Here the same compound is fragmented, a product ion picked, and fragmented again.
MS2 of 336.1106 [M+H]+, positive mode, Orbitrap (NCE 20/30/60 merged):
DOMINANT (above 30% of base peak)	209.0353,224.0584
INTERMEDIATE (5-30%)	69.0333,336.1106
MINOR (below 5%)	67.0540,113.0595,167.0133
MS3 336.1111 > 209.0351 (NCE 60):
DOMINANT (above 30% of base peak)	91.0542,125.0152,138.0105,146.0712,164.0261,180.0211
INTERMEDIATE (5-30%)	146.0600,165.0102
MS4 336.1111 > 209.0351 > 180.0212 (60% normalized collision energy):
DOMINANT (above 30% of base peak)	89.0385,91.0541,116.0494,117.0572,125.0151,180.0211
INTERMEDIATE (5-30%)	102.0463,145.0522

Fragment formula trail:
C16H19ClN3O3+ -(C4H14ClNO)-> C12H5N2O2+ -(HN2)-> C12H4O2+
Best-fit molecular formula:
C16H18ClN3O3
What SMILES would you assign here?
COc1ccc(Cl)cc1-c1cc(NC(=O)CC2CCOC2)n[nH]1
